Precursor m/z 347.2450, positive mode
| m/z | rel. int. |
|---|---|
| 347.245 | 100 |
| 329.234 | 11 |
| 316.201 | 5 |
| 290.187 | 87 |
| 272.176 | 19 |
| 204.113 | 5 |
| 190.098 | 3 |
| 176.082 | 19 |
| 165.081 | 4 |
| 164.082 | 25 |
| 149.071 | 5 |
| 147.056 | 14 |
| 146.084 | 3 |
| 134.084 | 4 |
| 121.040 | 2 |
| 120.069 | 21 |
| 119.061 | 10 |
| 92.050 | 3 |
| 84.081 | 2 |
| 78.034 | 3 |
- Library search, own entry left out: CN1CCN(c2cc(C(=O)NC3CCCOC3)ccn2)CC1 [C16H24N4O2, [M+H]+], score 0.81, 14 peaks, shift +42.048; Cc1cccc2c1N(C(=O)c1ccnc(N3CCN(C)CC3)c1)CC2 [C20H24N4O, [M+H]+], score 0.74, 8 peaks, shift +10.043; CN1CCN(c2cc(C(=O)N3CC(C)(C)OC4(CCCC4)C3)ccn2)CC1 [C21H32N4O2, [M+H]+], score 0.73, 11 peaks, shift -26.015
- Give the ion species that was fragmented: [M+H]+
- What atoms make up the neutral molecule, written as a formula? C19H30N4O2
- What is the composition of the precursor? C19H31N4O2+
- Elucidated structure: CN1CCN(c2cc(C(=O)NCCC3CCCCC3O)ccn2)CC1
- MS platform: Bruker timsTOF Pro 2
- Collision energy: 20/40/60 eV combined
- Collision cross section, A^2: 195.4
